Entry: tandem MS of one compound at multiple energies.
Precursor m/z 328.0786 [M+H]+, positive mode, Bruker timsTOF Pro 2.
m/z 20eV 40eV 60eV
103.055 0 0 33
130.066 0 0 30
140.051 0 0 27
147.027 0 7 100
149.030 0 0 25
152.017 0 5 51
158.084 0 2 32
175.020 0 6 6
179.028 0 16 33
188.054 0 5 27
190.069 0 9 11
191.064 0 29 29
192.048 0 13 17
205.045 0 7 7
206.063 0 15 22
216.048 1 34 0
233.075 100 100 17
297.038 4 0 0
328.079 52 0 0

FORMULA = C13H17N3O3S2
NAME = N-methyl-1-{3-oxo-8-thia-4,6-diazatricyclo[7.5.0.0,2,7]tetradeca-1(9),2(7),5-trien-5-yl}methanesulfonamide
SMILES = CNS(=O)(=O)Cc1nc2sc3c(c2c(=O)[nH]1)CCCCC3
